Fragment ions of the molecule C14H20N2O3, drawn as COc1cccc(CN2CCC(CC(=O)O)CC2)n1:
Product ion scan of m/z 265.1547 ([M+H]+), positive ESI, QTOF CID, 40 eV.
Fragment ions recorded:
strong (>30%): 156.1024 [C8H14NO2+] 122.0605 [C7H8NO+]
medium (5-30%): 203.1184 [C12H15N2O+] 113.0602 [C6H9O2+] 110.0606 [C6H8NO+] 107.0371 [C6H5NO+] 96.0814 [C6H10N+] 94.0657 [C6H8N+] 92.0501 [C6H6N+] 82.0658 [C5H8N+] 79.0549 [C6H7+] 79.0422 [C5H5N+] 77.0392 [C6H5+]
weak (<5%): 265.1554 [C14H21N2O3+] 263.1402 124.0757 [C7H10NO+] 93.0574 [C6H7N+] 80.0501 [C5H6N+] 78.0368 71.0498 [C4H7O+]
CCS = 161.3
